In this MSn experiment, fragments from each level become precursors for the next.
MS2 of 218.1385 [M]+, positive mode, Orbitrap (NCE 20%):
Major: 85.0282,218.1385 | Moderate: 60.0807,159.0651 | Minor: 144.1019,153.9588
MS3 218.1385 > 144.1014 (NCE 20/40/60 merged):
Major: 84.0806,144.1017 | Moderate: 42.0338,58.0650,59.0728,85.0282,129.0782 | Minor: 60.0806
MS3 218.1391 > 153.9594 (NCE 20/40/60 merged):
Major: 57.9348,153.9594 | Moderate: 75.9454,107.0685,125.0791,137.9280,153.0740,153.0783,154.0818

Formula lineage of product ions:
C10H20NO4+ -(C3H6O2)-> C7H14NO2+
Question: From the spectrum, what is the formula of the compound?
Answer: C10H20NO4+
Question: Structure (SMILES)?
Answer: CCC(=O)OC(CC(=O)O)C[N+](C)(C)C
Question: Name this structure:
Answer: Propionyl-L-Carnitine
